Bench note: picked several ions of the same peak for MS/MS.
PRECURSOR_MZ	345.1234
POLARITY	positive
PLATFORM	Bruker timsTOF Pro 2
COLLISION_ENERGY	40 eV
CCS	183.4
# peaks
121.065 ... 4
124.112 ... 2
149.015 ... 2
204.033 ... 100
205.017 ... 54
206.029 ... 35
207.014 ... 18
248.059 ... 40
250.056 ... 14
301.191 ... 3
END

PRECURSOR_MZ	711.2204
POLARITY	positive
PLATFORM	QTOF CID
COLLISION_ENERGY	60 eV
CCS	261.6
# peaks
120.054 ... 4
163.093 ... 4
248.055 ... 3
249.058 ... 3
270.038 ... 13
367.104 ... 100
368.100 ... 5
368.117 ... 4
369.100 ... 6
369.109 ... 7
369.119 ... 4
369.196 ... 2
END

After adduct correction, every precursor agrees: 344.1161 from 345.1234 as [M+H]+, 344.1156 from 711.2204 as [2M+Na]+.
Q: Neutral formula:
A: C16H17ClN6O
Q: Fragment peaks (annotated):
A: from the [2M+Na]+ precursor, 367.104 C16H17ClN6NaO+; 120.054 C4H7N3Na+
Q: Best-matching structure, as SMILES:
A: CCc1nncn1CCNC(=O)c1cc(-c2ccccc2Cl)[nH]n1
